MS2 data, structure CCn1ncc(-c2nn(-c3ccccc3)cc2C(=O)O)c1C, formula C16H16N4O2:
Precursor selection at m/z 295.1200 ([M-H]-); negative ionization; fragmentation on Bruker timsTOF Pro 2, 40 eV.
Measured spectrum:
92.051 88
106.041 293
118.040 56
119.049 56
143.062 215
146.060 47
169.076 44
194.071 30
195.091 23
207.068 27
221.085 27
222.091 135
223.099 999
235.099 43
